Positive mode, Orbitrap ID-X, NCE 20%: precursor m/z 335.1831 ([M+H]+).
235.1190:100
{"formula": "C15H22N6O3", "rdbe": "8", "groups": "lactam, tertiary amine, piperazine, imidazole, pyrimidine", "smiles": "C(CC)Cn1c(=O)[nH]c(=O)c2c1nc(CN1CCNC(=O)C1)n2C"}
